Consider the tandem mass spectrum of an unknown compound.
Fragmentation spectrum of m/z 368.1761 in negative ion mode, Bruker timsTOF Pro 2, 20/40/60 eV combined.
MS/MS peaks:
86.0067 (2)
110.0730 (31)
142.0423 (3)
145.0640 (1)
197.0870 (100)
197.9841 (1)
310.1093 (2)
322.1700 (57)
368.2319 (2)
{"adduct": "[M+HCOO]-", "formula": "C15H25N5OS", "smiles": "CCc1nsc(N2CCN(C(=O)NC3CCCC3C)CC2)n1", "name": "4-(3-ethyl-1,2,4-thiadiazol-5-yl)-N-(2-methylcyclopentyl)piperazine-1-carboxamide"}
